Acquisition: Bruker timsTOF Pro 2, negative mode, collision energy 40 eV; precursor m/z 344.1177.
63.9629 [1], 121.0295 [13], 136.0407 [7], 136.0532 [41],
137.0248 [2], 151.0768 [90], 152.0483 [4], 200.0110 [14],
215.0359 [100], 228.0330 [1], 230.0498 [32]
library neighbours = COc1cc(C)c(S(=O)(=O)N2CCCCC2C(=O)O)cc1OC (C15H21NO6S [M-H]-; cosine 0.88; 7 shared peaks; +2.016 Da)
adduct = [M-H]-
candidate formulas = C15H23NO6S (+1.1 ppm), C9H22ClFN7O2P (+1.3 ppm), C14H13F2N9 (-3.5 ppm); 64 CHNOPSFCl formulas within 10 ppm
formula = C15H23NO6S
groups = carboxylic acid, methoxy, sulfonamide, benzene ring
smiles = c1(C)cc(OC)c(OC)cc1S(=O)(=O)NC(C(=O)O)C(C)(C)C
